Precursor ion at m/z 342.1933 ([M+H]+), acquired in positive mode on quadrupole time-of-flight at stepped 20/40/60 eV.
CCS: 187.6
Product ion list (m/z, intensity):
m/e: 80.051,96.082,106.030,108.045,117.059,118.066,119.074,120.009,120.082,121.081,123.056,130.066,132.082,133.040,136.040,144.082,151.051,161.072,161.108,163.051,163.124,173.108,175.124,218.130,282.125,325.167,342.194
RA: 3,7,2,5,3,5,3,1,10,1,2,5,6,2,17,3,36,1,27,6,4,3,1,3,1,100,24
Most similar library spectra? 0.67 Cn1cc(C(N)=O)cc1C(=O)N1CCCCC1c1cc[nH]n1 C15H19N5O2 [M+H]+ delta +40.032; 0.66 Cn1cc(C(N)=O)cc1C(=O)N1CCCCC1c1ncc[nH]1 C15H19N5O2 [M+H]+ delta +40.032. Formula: C18H23N5O2. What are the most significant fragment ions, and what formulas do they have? 325.167 C18H21N4O2+, 161.108 C10H13N2+, 151.051 C7H7N2O2+. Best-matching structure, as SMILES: CN1CCC(CNC(=O)c2cc(C(N)=O)cn2C)C1c1cccnc1.
